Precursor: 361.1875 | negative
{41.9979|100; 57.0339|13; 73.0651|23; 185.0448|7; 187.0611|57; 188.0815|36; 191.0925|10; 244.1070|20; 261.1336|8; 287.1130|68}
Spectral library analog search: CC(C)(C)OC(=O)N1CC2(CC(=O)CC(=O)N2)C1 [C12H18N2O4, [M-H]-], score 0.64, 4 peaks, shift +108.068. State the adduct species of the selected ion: [M-H]-. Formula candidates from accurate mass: C18H34O3S2 (-0.4 ppm), C16H28F2N4OS (-1.1 ppm), C18H26N4O4 (-1.7 ppm), C13H26F4N4O3 (+1.9 ppm), C11H26N10O2S (-3.6 ppm); 21 CHNOPSFCl formulas within 5 ppm. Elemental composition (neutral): C18H26N4O4. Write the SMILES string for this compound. CC(C)C(=O)Nc1ncccc1C(=O)NC1CN(C(=O)OC(C)(C)C)C1. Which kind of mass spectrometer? Orbitrap ID-X. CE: 30% (normalized).
